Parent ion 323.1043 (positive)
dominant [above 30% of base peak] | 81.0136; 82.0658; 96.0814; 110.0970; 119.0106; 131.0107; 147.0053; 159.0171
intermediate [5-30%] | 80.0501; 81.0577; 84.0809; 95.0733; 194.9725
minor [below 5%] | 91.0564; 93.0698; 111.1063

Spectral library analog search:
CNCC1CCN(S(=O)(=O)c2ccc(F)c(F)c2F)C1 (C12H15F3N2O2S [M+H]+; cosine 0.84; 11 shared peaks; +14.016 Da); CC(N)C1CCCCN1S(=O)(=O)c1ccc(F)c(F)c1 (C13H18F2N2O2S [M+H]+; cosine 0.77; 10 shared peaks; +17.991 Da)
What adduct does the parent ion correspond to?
[M+H]+
Neutral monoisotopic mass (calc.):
322.0963
Which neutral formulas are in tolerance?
C14H21F2O2PS (+0.7 ppm), C19H10N6 (+1.0 ppm), C13H17F3N2O2S (+2.3 ppm), C16H11FN6O (-2.5 ppm), C10H18N4O6S (+7.2 ppm); 71 CHNOPSFCl formulas within 10 ppm
Q: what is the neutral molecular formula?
C13H17F3N2O2S
Is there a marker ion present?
84.0809 = tetrahydropyridinium (piperidine type)
Candidate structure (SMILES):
CC(N)C1CCCCN1S(=O)(=O)c1ccc(F)c(F)c1F
Which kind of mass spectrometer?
Bruker timsTOF Pro 2
Which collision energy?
60 eV
Collision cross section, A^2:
165.7
